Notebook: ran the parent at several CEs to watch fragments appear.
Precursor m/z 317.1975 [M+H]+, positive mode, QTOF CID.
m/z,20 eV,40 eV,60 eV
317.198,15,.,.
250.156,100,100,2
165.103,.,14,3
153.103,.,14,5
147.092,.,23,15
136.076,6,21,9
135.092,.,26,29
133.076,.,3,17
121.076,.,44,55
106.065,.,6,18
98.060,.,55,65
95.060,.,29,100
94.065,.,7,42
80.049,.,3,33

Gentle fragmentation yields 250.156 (C13H20N3O2+) as the main ion, while stronger fragmentation makes 95.060 (C5H7N2+) the main ion.
Base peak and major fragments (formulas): 250.156 C13H20N3O2+; 165.103 C9H13N2O+; 153.103 C8H13N2O+; 147.092 C9H11N2+; 136.076 C8H10NO+; 135.092 C8H11N2+; 133.076 C8H9N2+; 121.076 C7H9N2+
Molecular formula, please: C17H24N4O2
Report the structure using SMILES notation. Cn1cc(C2CN(C(=O)CCCn3cccc3)CC2CO)cn1
